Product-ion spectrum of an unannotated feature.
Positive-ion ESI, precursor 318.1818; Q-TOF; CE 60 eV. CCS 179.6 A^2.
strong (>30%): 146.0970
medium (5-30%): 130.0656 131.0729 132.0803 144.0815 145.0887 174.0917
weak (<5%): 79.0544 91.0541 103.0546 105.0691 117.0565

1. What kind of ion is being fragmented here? [M+H]+
2. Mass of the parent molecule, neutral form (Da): 317.1739
3. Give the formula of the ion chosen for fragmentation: C17H24N3O3+
4. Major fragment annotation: 174.0917 C11H12NO+, 146.0970 C10H12N+, 145.0887 C10H11N+, 144.0815 C10H10N+, 132.0803 C9H10N+, 131.0729 C9H9N+, 130.0656 C9H8N+
5. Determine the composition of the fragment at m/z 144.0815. C10H10N+
6. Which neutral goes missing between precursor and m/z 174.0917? C6H12N2O2
7. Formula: C17H23N3O3
8. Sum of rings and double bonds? 8
9. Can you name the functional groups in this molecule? amide; lactam; alcohol; tertiary amine; benzene ring; piperidine
10. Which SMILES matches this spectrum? CN1C(=O)CCc2cc(CN3CCCC(O)(C(N)=O)C3)ccc21
